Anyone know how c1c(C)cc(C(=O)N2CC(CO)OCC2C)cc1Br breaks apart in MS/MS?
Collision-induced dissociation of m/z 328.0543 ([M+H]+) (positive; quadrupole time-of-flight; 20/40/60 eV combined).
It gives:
196.960 100 [C8H6BrO+]; 168.965 44 [C7H6Br+]; 328.055 27 [C14H19BrNO3+]; 90.047 18 [C7H6+]; 89.039 9 [C7H5+]; 114.091 6 [C6H12NO+]
